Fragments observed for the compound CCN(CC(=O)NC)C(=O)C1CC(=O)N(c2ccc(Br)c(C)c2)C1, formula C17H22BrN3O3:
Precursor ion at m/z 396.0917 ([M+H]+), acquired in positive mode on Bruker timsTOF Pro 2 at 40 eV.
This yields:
(112.0759,46)
(117.1028,21)
(140.0709,32)
(168.0658,29)
(173.0834,25)
(197.9918,80)
(199.1081,22)
(212.0073,37)
(238.0234,25)
(252.0023,47)
(337.0548,100)
